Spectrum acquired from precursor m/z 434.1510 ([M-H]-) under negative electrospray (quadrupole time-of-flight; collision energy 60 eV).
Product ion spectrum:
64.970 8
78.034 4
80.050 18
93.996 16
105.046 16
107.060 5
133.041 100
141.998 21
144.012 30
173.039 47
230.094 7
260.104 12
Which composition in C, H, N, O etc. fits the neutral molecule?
C19H25N5O5S
Best-matching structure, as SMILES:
CNS(=O)(=O)c1cc(C(=O)Nc2ccc(NC(=O)CN3CCOCC3)cc2)n(C)c1
